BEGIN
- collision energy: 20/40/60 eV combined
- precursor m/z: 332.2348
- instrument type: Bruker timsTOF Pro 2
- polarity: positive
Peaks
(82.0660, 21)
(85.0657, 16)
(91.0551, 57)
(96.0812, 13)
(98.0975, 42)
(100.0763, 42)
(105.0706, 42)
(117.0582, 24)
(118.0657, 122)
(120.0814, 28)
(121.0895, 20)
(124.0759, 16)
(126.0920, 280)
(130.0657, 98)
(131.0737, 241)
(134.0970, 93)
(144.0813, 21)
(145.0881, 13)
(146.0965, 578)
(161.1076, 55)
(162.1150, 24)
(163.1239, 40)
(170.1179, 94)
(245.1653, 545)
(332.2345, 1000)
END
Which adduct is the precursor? [M+H]+
Empirical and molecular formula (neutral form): C19H29N3O2
Tentative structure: CN1CCN(C(=O)CCCCN2CCOCC2)Cc2ccccc21
